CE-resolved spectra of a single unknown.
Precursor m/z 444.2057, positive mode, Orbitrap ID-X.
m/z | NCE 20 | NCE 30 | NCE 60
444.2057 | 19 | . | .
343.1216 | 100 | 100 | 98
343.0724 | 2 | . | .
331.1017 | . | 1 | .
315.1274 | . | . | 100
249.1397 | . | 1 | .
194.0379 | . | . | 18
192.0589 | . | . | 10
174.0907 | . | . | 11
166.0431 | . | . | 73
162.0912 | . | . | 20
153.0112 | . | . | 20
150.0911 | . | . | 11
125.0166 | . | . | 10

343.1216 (C17H19N4O2S+) is most intense at low collision energy but is overtaken by 315.1274 (C16H19N4OS+) at high collision energy.
- Give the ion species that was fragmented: [M+H]+
- Major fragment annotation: 343.1216 C17H19N4O2S+, 315.1274 C16H19N4OS+, 194.0379 C8H8N3OS+, 192.0589 C9H10N3S+, 174.0907 C11H12NO+, 166.0431 C7H8N3S+, 162.0912 C10H12NO+, 153.0112 C6H5N2OS+
- Which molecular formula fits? C22H29N5O3S
- Name: 2-({6-[4-(3-METHOXYPHENYL)PIPERAZIN-1-YL]PYRIMIDIN-4-YL}SULFANYL)-N-[(OXOLAN-2-YL)METHYL]ACETAMIDE
- 2D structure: COc1cccc(N2CCN(c3cc(SCC(=O)NCC4CCCO4)ncn3)CC2)c1
